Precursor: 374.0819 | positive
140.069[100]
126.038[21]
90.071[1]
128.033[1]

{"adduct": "[M+H]+", "neutral_mass": "373.0742", "formula": "C12H18F3N3O3S2", "groups": "amide; tertiary amine; sulfonamide; thiophene; trifluoromethyl", "smiles": "CNS(=O)(=O)c1ccc(CNC(=O)C(C)N(C)CC(F)(F)F)s1", "instrument": "Bruker timsTOF Pro 2", "collision_energy": "40 eV", "ccs": "181.1"}
